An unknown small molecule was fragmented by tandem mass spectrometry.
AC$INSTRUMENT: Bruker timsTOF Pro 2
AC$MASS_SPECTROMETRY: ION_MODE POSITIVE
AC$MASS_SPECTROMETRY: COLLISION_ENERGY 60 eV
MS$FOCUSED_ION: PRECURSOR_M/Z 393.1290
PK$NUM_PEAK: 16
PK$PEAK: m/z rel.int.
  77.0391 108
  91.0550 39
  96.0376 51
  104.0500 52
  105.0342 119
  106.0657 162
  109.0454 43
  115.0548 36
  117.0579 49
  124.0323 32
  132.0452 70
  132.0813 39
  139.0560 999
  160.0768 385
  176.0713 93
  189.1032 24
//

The [M+H]+ assignment implies a neutral mass of 393.1290 - 1.0073 = 392.1217 Da.
Of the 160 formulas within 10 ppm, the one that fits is C19H21FN2O4S (+2.8 ppm, RDBE 10).
Subformula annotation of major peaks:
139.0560 C8H8FO+, loss of C11H14N2O3S
109.0454 C7H6F+, loss of C12H16N2O4S; fluorobenzyl
104.0500 C7H6N+, loss of C12H16FNO4S
96.0376 C6H5F+, loss of C13H17N2O4S
77.0391 C6H5+, loss of C13H17FN2O4S; phenyl
These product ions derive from COc1ccc(CN(C)S(=O)(=O)c2ccc(N3CCCC3=O)cc2)cc1F, molecular formula C19H21FN2O4S.
